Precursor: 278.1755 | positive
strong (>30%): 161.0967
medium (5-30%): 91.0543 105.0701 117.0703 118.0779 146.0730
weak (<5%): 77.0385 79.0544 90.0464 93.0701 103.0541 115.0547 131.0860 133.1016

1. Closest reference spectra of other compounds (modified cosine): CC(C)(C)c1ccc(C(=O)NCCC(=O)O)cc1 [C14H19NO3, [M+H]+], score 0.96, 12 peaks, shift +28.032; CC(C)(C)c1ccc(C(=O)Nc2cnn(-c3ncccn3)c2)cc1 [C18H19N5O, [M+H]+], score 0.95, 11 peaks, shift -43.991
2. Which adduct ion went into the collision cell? [M+H]+
3. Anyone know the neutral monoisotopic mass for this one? 277.1678
4. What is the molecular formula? C16H23NO3
5. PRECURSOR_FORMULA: C16H24NO3+
6. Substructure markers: 77.0385 = phenyl
7. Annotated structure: CC(C)C(NC(=O)c1ccc(C(C)(C)C)cc1)C(=O)O
8. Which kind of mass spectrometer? Bruker timsTOF Pro 2
9. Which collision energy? 20/40/60 eV combined
10. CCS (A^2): 172.2
